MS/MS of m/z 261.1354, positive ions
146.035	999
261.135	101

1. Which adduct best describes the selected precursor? [M+H]+
2. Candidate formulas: C8H19F3N4S (-0.5 ppm), C10H17FN4O3 (-1.3 ppm), C13H16N4O2 (+3.1 ppm), C13H24OS2 (+4.9 ppm), C10H20N4O2S (-9.9 ppm); 12 CHNOPSFCl formulas within 10 ppm
3. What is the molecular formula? C13H16N4O2
4. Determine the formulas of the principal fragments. 146.035 C7H4N3O+
5. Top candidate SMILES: CC1CN(C(=O)c2cnn3cccnc23)CC(C)O1
6. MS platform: Bruker timsTOF Pro 2
7. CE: 20 eV
8. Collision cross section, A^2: 155.9
